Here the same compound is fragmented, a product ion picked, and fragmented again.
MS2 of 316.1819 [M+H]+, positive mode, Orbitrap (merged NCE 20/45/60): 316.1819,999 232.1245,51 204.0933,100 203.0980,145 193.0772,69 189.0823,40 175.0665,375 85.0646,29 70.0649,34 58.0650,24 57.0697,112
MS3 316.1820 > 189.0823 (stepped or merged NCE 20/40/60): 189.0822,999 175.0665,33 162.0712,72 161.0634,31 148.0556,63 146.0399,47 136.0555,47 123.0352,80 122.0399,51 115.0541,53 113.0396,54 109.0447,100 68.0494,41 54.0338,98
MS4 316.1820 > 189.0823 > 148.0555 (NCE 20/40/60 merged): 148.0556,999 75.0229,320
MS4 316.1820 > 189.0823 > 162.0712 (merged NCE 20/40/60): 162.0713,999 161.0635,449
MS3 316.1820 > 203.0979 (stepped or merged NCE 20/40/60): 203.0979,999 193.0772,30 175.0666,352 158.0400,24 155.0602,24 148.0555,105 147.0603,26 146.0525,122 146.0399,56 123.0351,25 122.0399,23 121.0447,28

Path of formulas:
C18H23FN3O+ -(C7H13NO)-> C11H10FN2+ -(C2H3N)-> C9H7FN+
C18H23FN3O+ -(C7H13NO)-> C11H10FN2+ -(CHN)-> C10H9FN+
C18H23FN3O+ -(C6H11NO)-> C12H12FN2+
Anyone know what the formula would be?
C18H22FN3O
Which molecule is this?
1-[2-(4-FLUOROPHENYL)-4H,5H,6H,7H,8H-PYRAZOLO[1,5-A][1,4]DIAZEPIN-5-YL]PENTAN-1-ONE
Which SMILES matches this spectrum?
CCCCC(=O)N1CCCn2nc(-c3ccc(F)cc3)cc2C1
